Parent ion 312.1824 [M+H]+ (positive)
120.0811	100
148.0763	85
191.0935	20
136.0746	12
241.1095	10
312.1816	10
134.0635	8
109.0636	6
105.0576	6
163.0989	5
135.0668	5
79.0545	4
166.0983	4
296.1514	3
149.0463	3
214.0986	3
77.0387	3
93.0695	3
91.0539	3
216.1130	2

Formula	C17H21N5O
Precursor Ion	C17H22N5O+
Fragments	191.0935 C9H11N4O+; 148.0763 C9H10NO+; 120.0811 C8H10N+
Rdbe	10
Groups	amide; aniline nitrogen; benzene ring; pyrrolidine; pyrimidine
Name	3-(dimethylamino)-N-[4-(pyrrolidin-1-yl)pyrimidin-5-yl]benzamide
Smiles	CN(C)c1cccc(C(=O)Nc2cncnc2N2CCCC2)c1
Instrument	Bruker timsTOF Pro 2
Collision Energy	40 eV
Ccs	180.3
